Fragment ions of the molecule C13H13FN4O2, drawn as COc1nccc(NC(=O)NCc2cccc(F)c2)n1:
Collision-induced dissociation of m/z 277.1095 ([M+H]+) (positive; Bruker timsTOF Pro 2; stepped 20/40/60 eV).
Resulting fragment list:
strong (>30%): 126.0671
medium (5-30%): 95.0245 [C4H3N2O+] 109.0405 152.0462 [C6H6N3O2+]
weak (<5%): 83.0608 [C4H7N2+] 94.0400 [C4H4N3+] 277.1097 [C13H14FN4O2+]
CCS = 165.8
